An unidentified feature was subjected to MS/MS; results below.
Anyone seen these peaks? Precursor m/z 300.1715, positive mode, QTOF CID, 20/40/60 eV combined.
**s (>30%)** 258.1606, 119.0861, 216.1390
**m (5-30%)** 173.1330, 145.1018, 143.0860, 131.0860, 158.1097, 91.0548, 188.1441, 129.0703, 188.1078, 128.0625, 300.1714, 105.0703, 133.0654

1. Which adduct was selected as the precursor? [M+H]+
2. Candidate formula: C17H21N3O2
3. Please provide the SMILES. Cc1cc(C)cc(C2CCN(C(=O)c3noc(C)n3)CC2)c1
